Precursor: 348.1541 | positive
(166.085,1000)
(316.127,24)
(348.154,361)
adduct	[M+H]+
candidate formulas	C12H22ClN7O3 (-1.3 ppm), C15H20F3N3O3 (+3.3 ppm), C10H18F5N7O (-7.1 ppm); 61 CHNOPSFCl formulas within 10 ppm
formula	C15H20F3N3O3
fragments	166.085 C7H11F3N+
rdbe	6
smiles	COC(=O)c1[nH]c(C)cc1NC(=O)CN1CCC(C(F)(F)F)CC1
instrument	Bruker timsTOF Pro 2
collision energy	20 eV
ccs	183.8
